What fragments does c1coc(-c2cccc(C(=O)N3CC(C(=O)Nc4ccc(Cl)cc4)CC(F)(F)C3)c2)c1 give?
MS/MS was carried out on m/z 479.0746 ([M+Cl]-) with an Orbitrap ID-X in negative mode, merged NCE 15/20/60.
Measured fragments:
Mass | I(rel) | assignment
--- | --- | ---
443.0970 | 1.00 | C23H18ClF2N2O3-
423.0903 | 0.34 | C23H17ClFN2O3-
250.0858 | 0.12 | 
223.0763 | 0.11 | C15H11O2-
126.0110 | 0.11 | C6H5ClN-
